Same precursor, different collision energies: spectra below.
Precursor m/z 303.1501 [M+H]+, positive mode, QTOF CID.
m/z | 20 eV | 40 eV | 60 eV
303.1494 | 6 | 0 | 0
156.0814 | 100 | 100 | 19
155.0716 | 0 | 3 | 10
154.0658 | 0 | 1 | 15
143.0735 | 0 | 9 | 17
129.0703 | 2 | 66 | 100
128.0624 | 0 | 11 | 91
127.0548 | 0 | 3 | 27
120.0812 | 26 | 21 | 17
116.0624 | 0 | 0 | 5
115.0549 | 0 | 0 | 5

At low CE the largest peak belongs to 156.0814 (C11H10N+); by high CE, 129.0703 (C10H9+) is largest.
- Key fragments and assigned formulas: 156.0814 C11H10N+; 155.0716 C11H9N+; 154.0658 C11H8N+; 143.0735 C10H9N+; 129.0703 C10H9+; 128.0624 C10H8+; 127.0548 C10H7+; 120.0812 C8H10N+
- From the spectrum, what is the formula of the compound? C20H18N2O
- Structure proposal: c1ccc2c(c1)CCN2C(=O)CNc1cccc2ccccc12
